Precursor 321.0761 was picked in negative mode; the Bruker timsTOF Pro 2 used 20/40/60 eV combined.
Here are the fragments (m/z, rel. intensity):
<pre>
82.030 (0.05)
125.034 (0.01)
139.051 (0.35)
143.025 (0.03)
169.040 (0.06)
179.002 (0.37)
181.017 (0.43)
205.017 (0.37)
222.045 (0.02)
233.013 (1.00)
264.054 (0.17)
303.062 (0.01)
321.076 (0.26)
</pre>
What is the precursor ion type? [M-H]-
Molecular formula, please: C14H15ClN4O3
SMILES: c1(Cl)ccc(C(N)=O)c(NCc2cc(=O)n(C)c(=O)n2C)c1
